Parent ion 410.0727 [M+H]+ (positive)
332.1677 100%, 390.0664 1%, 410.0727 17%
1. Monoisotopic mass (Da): 409.0651
2. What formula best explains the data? C14H15F3N3O6P
3. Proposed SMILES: O=c1[nH]c2cc(C(F)(F)F)c(N3CCOCC3)cc2n(CP(=O)(O)O)c1=O
4. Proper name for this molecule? Fanapanel
5. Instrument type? Orbitrap ID-X
6. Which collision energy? 20% (normalized)
